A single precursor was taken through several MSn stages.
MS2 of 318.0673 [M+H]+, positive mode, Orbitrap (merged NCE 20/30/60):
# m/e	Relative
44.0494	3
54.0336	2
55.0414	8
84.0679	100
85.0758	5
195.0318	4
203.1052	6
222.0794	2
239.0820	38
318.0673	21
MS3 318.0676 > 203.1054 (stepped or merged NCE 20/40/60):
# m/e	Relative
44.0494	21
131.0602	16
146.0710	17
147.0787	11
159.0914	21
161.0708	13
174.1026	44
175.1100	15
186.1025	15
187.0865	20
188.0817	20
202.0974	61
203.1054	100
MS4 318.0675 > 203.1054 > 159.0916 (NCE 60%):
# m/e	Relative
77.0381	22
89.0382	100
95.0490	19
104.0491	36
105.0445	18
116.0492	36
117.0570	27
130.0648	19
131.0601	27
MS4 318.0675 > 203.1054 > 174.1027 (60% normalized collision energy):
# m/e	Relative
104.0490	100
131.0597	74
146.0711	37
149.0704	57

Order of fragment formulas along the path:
C12H17ClN3O3S+ -(CH4ClO2S)-> C11H13N3O+ -(CH2NO)-> C10H11N2+
C12H17ClN3O3S+ -(CH4ClO2S)-> C11H13N3O+ -(CHO)-> C10H12N3+
{"formula": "C12H16ClN3O3S", "class": "Sulfanilides", "smiles": "N1CCN=C1COc1ccc(Cl)c(NS(C)(=O)=O)c1C", "name": "Dabuzalgron"}
